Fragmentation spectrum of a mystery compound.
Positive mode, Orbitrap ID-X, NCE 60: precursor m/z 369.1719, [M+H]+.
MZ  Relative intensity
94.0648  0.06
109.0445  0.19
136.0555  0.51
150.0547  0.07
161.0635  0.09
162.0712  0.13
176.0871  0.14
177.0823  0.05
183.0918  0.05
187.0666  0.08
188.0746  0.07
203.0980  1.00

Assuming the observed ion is [M+H]+, M is 369.1719 - 1.0073 = 368.1646 Da.
36 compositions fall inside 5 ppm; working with C20H21FN4O2 (-0.6 ppm; RDBE 12).
Annotated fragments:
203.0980 C12H12FN2+, loss of C8H10N2O2
188.0746 C11H9FN2+, loss of C9H13N2O2
187.0666 C11H8FN2+, loss of C9H14N2O2
183.0918 C12H11N2+, loss of C8H11FN2O2
177.0823 C10H10FN2+, loss of C10H12N2O2
150.0547 C8H8NO2+, loss of C12H14FN3
109.0445 C7H6F+, loss of C13H16N4O2; fluorobenzyl
94.0648 C6H8N+, loss of C14H14FN3O2
For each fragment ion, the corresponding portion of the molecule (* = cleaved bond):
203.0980 *C(C)c1cnn(-c2ccc(F)cc2)c1C
183.0918 *c1ccc(-n2ncc(C(*)C)c2C)cc1
177.0823 *c1cnn(-c2ccc(F)cc2)c1C
150.0547 *C(=O)c1onc2c1CCCC2
Final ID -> Cc1c(C(C)NC(=O)c2onc3c2CCCC3)cnn1-c1ccc(F)cc1 | C20H21FN4O2
